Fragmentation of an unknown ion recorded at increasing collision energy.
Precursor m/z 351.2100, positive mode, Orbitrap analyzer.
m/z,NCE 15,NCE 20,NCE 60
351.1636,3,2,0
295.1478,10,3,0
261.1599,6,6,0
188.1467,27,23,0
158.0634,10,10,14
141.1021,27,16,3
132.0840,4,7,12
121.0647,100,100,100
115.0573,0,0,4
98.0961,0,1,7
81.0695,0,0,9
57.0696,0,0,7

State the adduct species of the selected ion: [M+H]+
Exercise: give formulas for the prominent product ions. 188.1467 C10H22NS+, 158.0634 C7H12NOS+, 141.1021 C7H13N2O+, 132.0840 C6H14NS+, 121.0647 C8H9O+
So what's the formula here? C19H30N2O2S
Inferred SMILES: COc1ccc(CNC(=O)N2CCCCC2CSC(C)(C)C)cc1
